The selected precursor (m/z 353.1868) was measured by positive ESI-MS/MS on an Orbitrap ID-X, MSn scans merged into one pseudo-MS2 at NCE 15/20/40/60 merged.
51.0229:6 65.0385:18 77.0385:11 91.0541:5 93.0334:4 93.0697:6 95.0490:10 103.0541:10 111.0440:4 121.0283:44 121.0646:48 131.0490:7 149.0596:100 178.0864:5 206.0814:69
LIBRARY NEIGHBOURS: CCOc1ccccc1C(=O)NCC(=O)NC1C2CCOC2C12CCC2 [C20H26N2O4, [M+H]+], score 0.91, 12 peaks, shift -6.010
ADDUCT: [M+H]+
CANDIDATE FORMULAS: C13H26ClFN6O2 (+1.5 ppm), C21H24N2O3 (+2.4 ppm), C11H25FN8O2S (-2.8 ppm); 25 CHNOPSFCl formulas within 5 ppm
FORMULA: C21H24N2O3
PRECURSOR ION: C21H25N2O3+
SMILES: CCOc1ccccc1C(=O)NCC(=O)NC1CC(c2ccccc2)C1
